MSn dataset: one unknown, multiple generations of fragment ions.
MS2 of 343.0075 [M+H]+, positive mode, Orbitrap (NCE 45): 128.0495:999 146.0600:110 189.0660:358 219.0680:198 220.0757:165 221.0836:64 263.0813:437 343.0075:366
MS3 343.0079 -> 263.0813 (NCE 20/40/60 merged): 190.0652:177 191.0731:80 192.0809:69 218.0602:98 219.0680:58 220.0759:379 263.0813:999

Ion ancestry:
C16H12BrN2O2+ -(BrH)-> C16H11N2O2+
{"formula": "C16H11BrN2O2", "name": "2-(4-bromophenoxy)quinoline-4-carboxamide", "smiles": "NC(=O)c1cc(Oc2ccc(Br)cc2)nc2ccccc12"}
